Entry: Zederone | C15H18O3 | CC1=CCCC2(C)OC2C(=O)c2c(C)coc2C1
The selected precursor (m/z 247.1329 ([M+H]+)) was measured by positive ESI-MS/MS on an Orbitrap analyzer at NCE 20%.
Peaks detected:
+++ [>30%] at m/z 123.0439, 139.0389.
++ [5-30%] at m/z 81.0696, 107.0853, 201.1277 [C14H17O+], 211.1123 [C15H15O+], 229.1229 [C15H17O2+], 247.1333 [C15H19O3+].
